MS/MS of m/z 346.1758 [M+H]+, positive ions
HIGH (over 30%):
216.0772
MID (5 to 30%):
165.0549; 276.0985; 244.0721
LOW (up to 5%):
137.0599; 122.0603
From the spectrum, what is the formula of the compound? C18H23N3O4. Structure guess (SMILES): CCC(CC)n1nccc1C(=O)NC(C(=O)OC)c1cccc(O)c1. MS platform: Orbitrap ID-X. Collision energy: NCE 20.
